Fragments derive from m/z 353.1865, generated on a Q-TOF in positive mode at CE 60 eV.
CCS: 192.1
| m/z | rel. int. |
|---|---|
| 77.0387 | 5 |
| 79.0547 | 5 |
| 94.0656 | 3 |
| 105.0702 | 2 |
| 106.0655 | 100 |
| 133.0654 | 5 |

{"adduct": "[M+H]+", "formula": "C21H24N2O3", "smiles": "CC(C)C(=O)Nc1ccc(CNC(=O)C2OCCc3ccccc32)cc1"}
